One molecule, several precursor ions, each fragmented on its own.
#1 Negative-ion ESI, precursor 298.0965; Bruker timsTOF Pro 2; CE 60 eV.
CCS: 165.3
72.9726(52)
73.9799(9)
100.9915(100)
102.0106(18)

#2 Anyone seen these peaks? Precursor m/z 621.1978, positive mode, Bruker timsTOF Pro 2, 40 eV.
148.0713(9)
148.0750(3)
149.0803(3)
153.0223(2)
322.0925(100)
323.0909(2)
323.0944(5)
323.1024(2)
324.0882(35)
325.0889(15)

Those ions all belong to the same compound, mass 299.1038 from 298.0965 as [M-H]-; 299.1043 from 621.1978 as [2M+Na]+.
Q: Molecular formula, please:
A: C13H18ClN3O3
Q: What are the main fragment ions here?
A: from the [2M+Na]+ precursor, 322.0925 C13H18ClN3NaO3+
Q: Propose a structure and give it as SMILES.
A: CCn1ncc(Cl)c1C(=O)N(CC(C)C(=O)O)C1CC1
